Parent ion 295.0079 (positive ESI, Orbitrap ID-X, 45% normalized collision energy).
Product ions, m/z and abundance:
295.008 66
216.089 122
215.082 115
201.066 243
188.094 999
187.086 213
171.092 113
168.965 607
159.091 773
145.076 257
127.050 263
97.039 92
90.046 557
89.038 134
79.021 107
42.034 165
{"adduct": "[M+H]+", "formula": "C12H11BrN2O2", "smiles": "Cc1cc(Oc2nccn(C)c2=O)ccc1Br"}
